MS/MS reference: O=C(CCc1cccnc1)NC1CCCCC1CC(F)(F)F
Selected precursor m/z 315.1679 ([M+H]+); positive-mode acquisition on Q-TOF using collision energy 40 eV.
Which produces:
Intense (> 30 %): 134.0605 [C8H8NO+] 151.0869 [C8H11N2O+] 315.1688 [C16H22F3N2O+] | Moderate (5–30 %): 81.0700 [C6H9+] 93.0575 [C6H7N+] 106.0654 [C7H8N+] 133.0761 [C8H9N2+] 295.1615 [C16H21F2N2O+]
